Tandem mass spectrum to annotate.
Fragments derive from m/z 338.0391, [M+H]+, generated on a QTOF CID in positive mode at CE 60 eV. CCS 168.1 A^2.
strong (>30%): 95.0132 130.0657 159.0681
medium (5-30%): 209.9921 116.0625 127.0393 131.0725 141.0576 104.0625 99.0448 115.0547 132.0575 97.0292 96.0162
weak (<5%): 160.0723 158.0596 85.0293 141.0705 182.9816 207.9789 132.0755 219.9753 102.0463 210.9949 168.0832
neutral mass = 337.0314
formula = C15H16BrNO3
rdbe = 8
name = methyl 1-(7-bromo-1,2,3,4-tetrahydroisoquinoline-2-carbonyl)cyclopropane-1-carboxylate
smiles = COC(=O)C1(C(=O)N2CCc3ccc(Br)cc3C2)CC1
